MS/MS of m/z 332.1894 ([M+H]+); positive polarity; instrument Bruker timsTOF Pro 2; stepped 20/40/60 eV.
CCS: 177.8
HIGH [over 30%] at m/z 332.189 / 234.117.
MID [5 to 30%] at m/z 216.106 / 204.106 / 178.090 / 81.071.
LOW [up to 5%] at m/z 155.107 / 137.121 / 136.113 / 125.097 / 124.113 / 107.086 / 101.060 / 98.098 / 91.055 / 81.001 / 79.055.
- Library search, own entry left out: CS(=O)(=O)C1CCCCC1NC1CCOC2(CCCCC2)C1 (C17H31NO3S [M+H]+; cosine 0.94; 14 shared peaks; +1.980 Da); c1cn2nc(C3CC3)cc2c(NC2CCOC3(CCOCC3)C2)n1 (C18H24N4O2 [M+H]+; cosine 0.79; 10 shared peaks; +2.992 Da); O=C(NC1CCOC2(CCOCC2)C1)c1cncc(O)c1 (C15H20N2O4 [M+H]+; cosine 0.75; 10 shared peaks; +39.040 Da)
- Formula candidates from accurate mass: C16H29NO4S (+1.2 ppm), C17H25N5S (-2.8 ppm), C9H24ClF2N9 (+3.0 ppm), C18H31Cl2N (-3.7 ppm); 23 CHNOPSFCl formulas within 10 ppm
- What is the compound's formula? C16H29NO4S
- How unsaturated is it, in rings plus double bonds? 3
- Which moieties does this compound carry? sulfone; secondary amine
- Please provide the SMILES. CS(=O)(=O)C1CCCCC1NC1CCOC2(CCOCC2)C1
